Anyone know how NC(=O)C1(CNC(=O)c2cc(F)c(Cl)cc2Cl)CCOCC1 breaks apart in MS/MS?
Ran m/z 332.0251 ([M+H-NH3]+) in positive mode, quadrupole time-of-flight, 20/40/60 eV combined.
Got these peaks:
Strong, over 30%: 97.065 [C6H9O+]	162.952 [C6H2Cl2F+]	190.948 [C7H2Cl2FO+]	304.031 [C13H13Cl2FNO2+]. Medium, 5 to 30%: 79.054 [C6H7+]	274.020 [C12H11Cl2FNO+]	286.021 [C13H11Cl2FNO+]	332.025 [C14H13Cl2FNO3+]. Weak, up to 5%: 69.070 [C5H9+]	77.039 [C6H5+]	127.983 [C6H2ClF+]	207.974 [C7H5Cl2FNO+].
Collision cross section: 168.8
